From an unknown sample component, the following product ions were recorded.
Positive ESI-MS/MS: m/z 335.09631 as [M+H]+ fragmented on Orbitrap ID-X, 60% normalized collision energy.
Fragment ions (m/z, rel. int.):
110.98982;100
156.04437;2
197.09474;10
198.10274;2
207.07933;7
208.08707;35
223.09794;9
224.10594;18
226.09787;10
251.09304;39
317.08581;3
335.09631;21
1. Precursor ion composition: C18H15N4OS+
2. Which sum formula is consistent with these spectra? C18H14N4OS
3. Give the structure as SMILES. Cc1c(-c2cccc(NC(=O)c3cccs3)c2)nc2ncccn12
